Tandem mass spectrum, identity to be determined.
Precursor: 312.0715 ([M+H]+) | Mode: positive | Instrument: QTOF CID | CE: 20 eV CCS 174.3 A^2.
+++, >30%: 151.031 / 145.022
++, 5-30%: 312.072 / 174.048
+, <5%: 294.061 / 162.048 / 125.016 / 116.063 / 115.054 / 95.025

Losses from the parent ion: H2O (water) to 294.061
Deduce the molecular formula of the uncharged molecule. C14H12ClF2N3O
Predicted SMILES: O=C(NC1CC1c1cccc(Cl)c1)c1ccn(C(F)F)n1
